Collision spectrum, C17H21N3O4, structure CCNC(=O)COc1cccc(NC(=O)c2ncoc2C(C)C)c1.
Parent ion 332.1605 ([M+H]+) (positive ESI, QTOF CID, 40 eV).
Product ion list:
mz	Relative intensity
138.0554	100
82.0654	8
110.0604	6
314.1505	3
96.0081	2
CCS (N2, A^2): 178.6
